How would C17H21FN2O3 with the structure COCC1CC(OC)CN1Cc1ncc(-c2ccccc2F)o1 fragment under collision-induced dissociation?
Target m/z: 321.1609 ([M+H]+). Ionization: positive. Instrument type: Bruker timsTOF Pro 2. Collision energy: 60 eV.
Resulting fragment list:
| m/z | rel. int. |
|---|---|
| 121.0452 | 100 |
| 101.0389 | 62 |
| 94.0653 | 44 |
| 123.0246 | 35 |
| 158.1181 | 26 |
| 96.0811 | 25 |
| 86.0602 | 25 |
| 71.0491 | 24 |
| 126.0917 | 14 |
| 97.0650 | 13 |
| 75.0226 | 9 |
| 85.0645 | 9 |
